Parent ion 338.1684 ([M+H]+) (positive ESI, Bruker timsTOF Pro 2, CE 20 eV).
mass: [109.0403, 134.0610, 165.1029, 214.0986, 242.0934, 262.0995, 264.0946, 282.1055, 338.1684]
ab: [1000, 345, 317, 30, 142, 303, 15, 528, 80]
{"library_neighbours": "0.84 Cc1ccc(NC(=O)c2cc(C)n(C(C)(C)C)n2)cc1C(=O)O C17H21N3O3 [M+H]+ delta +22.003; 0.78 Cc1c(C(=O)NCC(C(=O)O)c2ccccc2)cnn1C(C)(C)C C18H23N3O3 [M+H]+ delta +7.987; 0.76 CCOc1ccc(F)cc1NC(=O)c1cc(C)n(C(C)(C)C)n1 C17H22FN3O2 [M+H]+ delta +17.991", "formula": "C17H21F2N3O2", "fragments": "282.1055 C13H14F2N3O2+; 262.0995 C13H13FN3O2+; 242.0934 C13H12N3O2+", "groups": "amide; benzene ring; pyrazole", "smiles": "N(C(=O)c1cc(C)n(C(C)(C)C)n1)c1c(C)cccc1OC(F)F"}
